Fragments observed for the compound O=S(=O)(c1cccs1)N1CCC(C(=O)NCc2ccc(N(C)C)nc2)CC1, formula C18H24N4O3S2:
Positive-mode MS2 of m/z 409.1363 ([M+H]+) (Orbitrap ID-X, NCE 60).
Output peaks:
135.091 999 C8H11N2+
94.065 108 C6H8N+
123.091 53 C7H11N2+
150.102 48 C8H12N3+
206.128 40 C11H16N3O+
106.065 38 C7H8N+
93.057 31 C6H7N+
136.099 27 C8H12N2+
108.080 26 C7H10N+
107.072 23 C7H9N+
